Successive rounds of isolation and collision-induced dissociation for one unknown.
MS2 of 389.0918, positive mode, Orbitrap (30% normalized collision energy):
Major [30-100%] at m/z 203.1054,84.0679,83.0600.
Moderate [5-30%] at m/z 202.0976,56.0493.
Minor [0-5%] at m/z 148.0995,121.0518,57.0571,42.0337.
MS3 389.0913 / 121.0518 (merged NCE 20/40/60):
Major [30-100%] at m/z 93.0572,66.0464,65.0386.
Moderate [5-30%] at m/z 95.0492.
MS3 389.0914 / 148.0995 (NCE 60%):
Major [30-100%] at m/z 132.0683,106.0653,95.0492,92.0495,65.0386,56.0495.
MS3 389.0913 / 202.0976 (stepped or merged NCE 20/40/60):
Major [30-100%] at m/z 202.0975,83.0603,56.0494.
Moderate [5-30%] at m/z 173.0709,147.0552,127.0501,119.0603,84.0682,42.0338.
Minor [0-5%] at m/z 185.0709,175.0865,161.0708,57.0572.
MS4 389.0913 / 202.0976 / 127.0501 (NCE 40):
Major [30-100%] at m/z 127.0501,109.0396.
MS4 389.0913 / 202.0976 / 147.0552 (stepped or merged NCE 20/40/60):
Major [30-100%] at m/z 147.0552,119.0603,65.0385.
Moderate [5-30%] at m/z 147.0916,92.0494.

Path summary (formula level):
C17H17N4O5S+, minus C6H5NO4S gives C11H12N3O+, minus C3H5N gives C8H7N2O+
adduct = [M+H]+
formula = C17H16N4O5S
smiles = Cc1c(NS(=O)(=O)c2ccccc2[N+](=O)[O-])c(=O)n(-c2ccccc2)n1C
